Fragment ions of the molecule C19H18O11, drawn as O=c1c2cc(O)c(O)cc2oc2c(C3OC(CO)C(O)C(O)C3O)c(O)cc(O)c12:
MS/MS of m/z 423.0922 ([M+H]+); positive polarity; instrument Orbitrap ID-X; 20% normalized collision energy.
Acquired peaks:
INTENSE (30-100%): m/z 423.0917	303.0500	405.0814	387.0708	327.0496
MODERATE (5-30%): m/z 273.0392	357.0600	285.0394
